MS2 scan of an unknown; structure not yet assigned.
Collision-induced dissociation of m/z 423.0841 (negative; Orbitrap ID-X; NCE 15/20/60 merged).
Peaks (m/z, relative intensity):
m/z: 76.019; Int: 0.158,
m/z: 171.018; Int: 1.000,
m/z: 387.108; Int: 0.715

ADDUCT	[M+Cl]-
FORMULA	C19H15F3N4O2
SMILES	N#Cc1cc(C(=O)Nc2cccc(CN3CCCC3=O)c2)cnc1C(F)(F)F
